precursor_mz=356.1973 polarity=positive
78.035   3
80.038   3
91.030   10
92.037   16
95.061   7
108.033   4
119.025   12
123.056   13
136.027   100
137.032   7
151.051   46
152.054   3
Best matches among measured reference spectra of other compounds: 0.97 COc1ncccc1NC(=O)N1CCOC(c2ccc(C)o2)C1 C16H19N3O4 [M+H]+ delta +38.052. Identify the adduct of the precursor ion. [M+H]+. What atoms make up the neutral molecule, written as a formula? C20H25N3O3. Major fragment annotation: 151.051 C7H7N2O2+, 136.027 C6H4N2O2+, 123.056 C6H7N2O+, 119.025 C6H3N2O+, 108.033 C5H4N2O+, 95.061 C5H7N2+, 92.037 C5H4N2+, 91.030 C5H3N2+. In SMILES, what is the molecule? COc1ncccc1NC(=O)N1CCC(Oc2c(C)cccc2C)CC1. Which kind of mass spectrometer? Bruker timsTOF Pro 2. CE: 60 eV. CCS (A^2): 197.3.
